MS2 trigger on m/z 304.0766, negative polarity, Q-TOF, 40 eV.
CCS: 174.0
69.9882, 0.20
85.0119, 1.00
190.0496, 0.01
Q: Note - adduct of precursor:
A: [M-H]-
Q: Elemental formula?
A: C14H15N3O3S
Q: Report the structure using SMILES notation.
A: CCc1nnsc1C(=O)Nc1ccc2c(c1)OCCCO2
